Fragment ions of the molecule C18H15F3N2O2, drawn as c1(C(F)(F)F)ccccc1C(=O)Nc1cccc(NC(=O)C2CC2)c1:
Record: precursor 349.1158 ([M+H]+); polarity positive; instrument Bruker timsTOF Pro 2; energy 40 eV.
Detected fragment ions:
69.0344 [101], 92.0499 [211], 117.0581 [74], 145.0267 [160], 160.0769 [58], 173.0216 [626], 221.0713 [69], 241.0779 [999], 261.0848 [448], 267.0569 [65], 289.0980 [222], 309.1044 [50], 329.1102 [58], 331.1056 [58]
